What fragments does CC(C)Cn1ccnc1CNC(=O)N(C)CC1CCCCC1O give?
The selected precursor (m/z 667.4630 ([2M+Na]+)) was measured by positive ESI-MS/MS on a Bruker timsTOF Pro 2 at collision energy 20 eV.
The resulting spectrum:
(32.0268, 0.03);(190.1476, 0.03);(345.2259, 1.00)
Ion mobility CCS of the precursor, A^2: 267.3
